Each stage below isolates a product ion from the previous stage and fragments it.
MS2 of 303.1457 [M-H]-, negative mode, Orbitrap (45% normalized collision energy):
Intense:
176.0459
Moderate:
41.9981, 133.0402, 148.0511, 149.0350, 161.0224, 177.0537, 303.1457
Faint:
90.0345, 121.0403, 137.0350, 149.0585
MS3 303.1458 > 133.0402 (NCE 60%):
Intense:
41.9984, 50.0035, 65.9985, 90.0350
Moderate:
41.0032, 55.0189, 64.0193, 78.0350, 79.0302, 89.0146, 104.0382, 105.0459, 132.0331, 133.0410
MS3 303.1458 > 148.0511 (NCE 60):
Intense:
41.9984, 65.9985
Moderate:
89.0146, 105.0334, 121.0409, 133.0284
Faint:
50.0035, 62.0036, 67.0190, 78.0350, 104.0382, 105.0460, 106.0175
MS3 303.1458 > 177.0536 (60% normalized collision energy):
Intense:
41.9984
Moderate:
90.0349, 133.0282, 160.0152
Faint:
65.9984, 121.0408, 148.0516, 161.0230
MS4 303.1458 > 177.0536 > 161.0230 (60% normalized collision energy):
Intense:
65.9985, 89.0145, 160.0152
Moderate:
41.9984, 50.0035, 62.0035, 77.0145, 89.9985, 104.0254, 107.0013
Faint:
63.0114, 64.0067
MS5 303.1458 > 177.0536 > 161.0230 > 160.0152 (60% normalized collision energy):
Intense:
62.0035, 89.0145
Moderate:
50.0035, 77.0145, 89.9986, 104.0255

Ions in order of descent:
C15H19N4O3- -(C8H14N2O2)-> C7H5N2O-
C15H19N4O3- -(C8H13NO2)-> C7H6N3O-
C15H19N4O3- -(C7H12NO)-> C8H7N3O2- -(CH4)-> C7H3N3O2- -(H)-> C7H2N3O2-
formula	C15H20N4O3
smiles	C1c2nc[nH]c(=O)c2CCN1C(=O)C(=O)N1CCC(C)CC1
